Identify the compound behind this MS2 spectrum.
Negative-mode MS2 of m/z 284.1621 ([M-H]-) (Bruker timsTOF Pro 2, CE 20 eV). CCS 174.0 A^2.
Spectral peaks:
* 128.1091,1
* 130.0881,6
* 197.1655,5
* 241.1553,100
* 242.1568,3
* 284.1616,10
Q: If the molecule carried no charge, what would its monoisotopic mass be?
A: 285.1689
Q: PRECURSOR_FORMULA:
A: C13H22N3O4-
Q: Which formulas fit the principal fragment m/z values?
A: 241.1553 C12H21N2O3-, 197.1655 C11H21N2O-, 130.0881 C6H12NO2-
Q: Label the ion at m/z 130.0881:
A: C6H12NO2-
Q: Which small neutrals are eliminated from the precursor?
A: CHNO (isocyanic acid) to 241.1553
Q: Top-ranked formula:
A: C13H23N3O4
Q: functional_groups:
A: carboxylic acid, amide, urea, piperidine
Q: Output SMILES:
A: N(C(=O)C1CCCN(C(N)=O)C1)C(C(=O)O)C(C)CC
Q: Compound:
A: (2S,3S)-2-[(1-carbamoylpiperidin-3-yl)formamido]-3-methylpentanoic acid
